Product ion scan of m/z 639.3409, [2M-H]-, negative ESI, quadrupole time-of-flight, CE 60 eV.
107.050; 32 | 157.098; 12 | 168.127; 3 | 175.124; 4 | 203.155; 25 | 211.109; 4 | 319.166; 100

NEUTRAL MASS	320.1736
FORMULA	C17H24N2O4
FRAGMENTS	319.166 C17H23N2O4-; 203.155 C13H19N2-; 107.050 C7H7O-
SMILES	Cc1ccccc1OC(C)C(=O)N1CCN(C(C)C(=O)O)CC1
